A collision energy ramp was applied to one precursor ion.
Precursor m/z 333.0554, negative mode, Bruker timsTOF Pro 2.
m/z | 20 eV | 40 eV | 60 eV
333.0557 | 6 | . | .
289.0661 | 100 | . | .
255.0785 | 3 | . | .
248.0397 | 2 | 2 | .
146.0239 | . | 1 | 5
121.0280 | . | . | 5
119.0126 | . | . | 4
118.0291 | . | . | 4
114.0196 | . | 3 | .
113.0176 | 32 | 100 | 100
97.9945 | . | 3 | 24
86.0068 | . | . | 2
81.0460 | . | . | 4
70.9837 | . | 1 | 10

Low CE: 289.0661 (C14H13N2O3S-) most intense. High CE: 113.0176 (C4H5N2S-) most intense.
Adduct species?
[M-H]-
Q: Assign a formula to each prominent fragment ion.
289.0661 C14H13N2O3S-; 113.0176 C4H5N2S-
Deduce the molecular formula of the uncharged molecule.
C15H14N2O5S
Proposed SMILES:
O=C(Cc1ccc2c(c1)OCCO2)NCc1nc(C(=O)O)cs1
Compound:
2-{[2-(2,3-dihydro-1,4-benzodioxin-6-yl)acetamido]methyl}-1,3-thiazole-4-carboxylic acid
